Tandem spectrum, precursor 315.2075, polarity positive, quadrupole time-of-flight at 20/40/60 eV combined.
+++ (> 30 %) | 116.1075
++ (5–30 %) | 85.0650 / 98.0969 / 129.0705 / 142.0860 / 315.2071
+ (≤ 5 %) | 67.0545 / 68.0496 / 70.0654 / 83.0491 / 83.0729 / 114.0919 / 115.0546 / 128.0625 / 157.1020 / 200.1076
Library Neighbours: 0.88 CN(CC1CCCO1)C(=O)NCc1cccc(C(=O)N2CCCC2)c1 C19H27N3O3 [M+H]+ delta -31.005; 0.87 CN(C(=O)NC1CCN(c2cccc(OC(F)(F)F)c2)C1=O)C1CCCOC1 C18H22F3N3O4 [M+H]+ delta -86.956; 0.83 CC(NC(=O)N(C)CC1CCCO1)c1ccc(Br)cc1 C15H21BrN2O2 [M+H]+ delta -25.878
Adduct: [M+H]+
Neutral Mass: 314.1994
Candidate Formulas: C19H26N2O2 (+2.5 ppm), C17H31O3P (-2.7 ppm), C9H27FN8OS (-3.3 ppm), C14H26F4N2O (+6.7 ppm), C16H27F5 (-9.8 ppm); 18 CHNOPSFCl formulas within 10 ppm
Formula: C19H26N2O2
Rdbe: 8
Smiles: CN(CC1CCCO1)C(=O)NCC1CC12CCc1ccccc12
